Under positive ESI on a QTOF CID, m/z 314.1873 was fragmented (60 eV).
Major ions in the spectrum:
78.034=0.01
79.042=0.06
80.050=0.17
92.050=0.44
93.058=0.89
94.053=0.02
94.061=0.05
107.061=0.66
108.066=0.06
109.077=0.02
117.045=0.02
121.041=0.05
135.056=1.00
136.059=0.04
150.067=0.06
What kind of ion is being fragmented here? [M+H-H2O]+
Suggest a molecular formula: C18H25N3O3
Molecular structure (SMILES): C1CCC1N(C(C)=O)C1CCCN(C(=O)c2cncc(O)c2)CC1
